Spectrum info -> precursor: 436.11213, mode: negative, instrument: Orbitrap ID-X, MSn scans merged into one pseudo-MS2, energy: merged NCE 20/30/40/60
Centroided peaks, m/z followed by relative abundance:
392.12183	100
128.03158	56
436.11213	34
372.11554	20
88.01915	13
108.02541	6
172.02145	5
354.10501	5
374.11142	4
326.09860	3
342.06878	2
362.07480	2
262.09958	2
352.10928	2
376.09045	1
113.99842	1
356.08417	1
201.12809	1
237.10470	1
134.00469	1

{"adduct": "[M-H]-", "formula": "C22H22ClF2NO4", "precursor_ion": "C22H21ClF2NO4-", "neutral_losses": "CO2 (carbon dioxide) to 392.12183", "class": "Benzene and substituted derivatives / Anilides", "smiles": "CC1(C)CCC(C)(C)c2c1cc(C(=O)Nc1cc(F)c(C(=O)O)c(F)c1)c(O)c2Cl"}
